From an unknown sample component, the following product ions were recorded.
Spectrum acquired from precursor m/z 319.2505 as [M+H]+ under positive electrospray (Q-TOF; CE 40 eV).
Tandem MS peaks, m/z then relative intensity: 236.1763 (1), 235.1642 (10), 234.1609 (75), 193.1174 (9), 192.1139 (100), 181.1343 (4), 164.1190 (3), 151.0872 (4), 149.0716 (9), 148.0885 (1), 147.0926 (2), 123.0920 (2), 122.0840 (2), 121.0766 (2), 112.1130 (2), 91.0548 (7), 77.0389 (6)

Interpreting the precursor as [M+H]+ gives M = 319.2505 - 1.0073, i.e. 318.2432 Da.
Q: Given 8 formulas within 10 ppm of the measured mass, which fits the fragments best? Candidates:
C15H31FN4O2 +0.4 ppm, 1%
C18H30N4O +4.0 ppm, 91%
C11H27FN10 +8.8 ppm, 1%
Peak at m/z 149.0716: consistent with C8H9N2O+ from C18H30N4O, impossible for C11H27FN10.
Formula C18H30N4O matches the most product ion signal (+4.0 ppm, 6 rings plus double bonds).
Major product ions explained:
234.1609 C13H20N3O+, loss of piperidine (C5H11N)
192.1139 C10H14N3O+, loss of C8H17N
181.1343 C10H17N2O+, loss of C8H14N2
164.1190 C9H14N3+, loss of C9H17NO
151.0872 C8H11N2O+, loss of C10H20N2
149.0716 C8H9N2O+, loss of C10H22N2
Interpreted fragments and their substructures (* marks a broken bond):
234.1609 *CCN(CCC)C(=O)c1cc(CC)nnc1C
181.1343 *CCN(CCN1CCCCC1)C(*)=O
151.0872 *C(=O)c1cc(CC)nnc1C
149.0716 *C(=O)c1cc(CC)nnc1C
What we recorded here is 6-ethyl-3-methyl-N-[2-(piperidin-1-yl)ethyl]-N-propylpyridazine-4-carboxamide, with formula C18H30N4O and SMILES CCCN(CCN1CCCCC1)C(=O)c1cc(CC)nnc1C.
